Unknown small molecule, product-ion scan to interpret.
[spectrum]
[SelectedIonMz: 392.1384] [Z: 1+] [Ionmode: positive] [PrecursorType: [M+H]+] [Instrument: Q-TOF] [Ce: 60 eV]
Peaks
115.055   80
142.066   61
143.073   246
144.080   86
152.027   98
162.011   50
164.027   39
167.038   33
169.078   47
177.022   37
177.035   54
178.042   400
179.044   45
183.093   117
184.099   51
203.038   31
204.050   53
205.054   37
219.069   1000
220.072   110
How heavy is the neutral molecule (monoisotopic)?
391.1299
Which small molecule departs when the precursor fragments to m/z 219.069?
C7H11NO4
Molecular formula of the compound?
C19H22ClN3O4
Functional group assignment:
carboxylic acid, amide, benzene ring, morpholine, pyrazole, aryl chloride
Putative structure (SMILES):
Cc1nn(-c2ccc(Cl)cc2)c(C)c1CC(=O)N1CCOC(CC(=O)O)C1
